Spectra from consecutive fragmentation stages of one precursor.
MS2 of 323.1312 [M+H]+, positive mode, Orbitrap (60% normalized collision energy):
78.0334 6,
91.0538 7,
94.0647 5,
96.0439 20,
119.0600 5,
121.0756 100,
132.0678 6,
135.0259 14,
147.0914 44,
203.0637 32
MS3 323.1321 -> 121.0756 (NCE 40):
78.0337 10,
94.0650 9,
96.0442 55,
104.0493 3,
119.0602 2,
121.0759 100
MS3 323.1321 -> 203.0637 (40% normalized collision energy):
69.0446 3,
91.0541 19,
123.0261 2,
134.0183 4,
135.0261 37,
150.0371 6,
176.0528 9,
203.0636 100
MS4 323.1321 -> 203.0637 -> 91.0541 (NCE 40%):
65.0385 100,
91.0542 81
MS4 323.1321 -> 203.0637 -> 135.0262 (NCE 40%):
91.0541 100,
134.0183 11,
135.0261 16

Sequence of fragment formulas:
C18H19N4S+ -(C11H10N2S)-> C7H9N2+
C18H19N4S+ -(C7H8N2)-> C11H11N2S+
formula	C18H18N4S
smiles	c1ccc(-c2csc(N3CCN(c4ccccn4)CC3)n2)cc1
